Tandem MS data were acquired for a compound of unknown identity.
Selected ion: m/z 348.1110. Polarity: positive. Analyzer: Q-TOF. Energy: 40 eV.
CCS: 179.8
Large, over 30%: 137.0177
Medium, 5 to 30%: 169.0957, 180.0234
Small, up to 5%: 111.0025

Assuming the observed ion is [M+H]+, M is 348.1110 - 1.0073 = 347.1037 Da.
80 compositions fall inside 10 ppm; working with C13H16F3N5OS (+2.8 ppm; RDBE 7).
Product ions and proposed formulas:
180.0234 C7H6N3OS+, loss of C6H11F3N2
169.0957 C6H12F3N2+, loss of C7H5N3OS
Fragment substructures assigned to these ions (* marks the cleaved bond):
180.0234 *C(=O)NCc1cn2ccsc2n1
169.0957 *N1CCN(CC(F)(F)F)CC1
Match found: C13H16F3N5OS / O=C(NCc1cn2ccsc2n1)N1CCN(CC(F)(F)F)CC1
